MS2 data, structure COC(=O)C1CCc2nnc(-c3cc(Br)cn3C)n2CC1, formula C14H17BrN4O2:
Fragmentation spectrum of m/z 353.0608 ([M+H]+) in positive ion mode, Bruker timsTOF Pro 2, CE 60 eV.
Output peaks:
>30% at m/z 199.0982 [C11H11N4+],213.1140 [C12H13N4+].
5-30% at m/z 105.0452 [C6H5N2+],106.0529 [C6H6N2+],107.0605 [C6H7N2+],131.0603,162.0902,173.0826 [C9H9N4+],184.9717,187.0979 [C10H11N4+],197.0825 [C11H9N4+],215.1282 [C12H15N4+].
